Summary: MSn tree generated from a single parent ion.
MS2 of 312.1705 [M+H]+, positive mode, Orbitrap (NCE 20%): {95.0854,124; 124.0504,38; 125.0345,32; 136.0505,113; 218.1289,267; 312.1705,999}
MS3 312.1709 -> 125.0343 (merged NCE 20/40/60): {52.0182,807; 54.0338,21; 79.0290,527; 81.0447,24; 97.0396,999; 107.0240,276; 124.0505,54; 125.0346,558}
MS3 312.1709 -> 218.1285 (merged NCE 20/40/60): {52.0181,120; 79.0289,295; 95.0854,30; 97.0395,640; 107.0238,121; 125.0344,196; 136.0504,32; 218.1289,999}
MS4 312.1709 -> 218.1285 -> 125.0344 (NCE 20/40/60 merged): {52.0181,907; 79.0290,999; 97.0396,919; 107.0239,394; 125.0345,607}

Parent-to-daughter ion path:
C18H22N3O2+ -(C6H6O)-> C12H16N3O+
1. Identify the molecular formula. C18H21N3O2
2. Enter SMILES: O=C(c1cnccn1)N1CCC(CCOc2ccccc2)CC1
3. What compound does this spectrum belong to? 2-[4-(2-PHENOXYETHYL)PIPERIDINE-1-CARBONYL]PYRAZINE
